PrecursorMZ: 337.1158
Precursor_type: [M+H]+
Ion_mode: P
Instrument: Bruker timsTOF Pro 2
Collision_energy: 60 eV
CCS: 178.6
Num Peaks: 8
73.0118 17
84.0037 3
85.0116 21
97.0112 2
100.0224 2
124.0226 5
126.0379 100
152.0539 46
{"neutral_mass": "336.1079", "formula": "C15H20N4OS2", "rdbe": "8", "groups": "urea; thiazole", "name": "1-[1-(2-cyclopropyl-1,3-thiazol-4-yl)ethyl]-3-[1-(5-methyl-1,3-thiazol-2-yl)ethyl]urea", "smiles": "C(=O)(NC(C)c1csc(C2CC2)n1)NC(C)c1ncc(C)s1"}
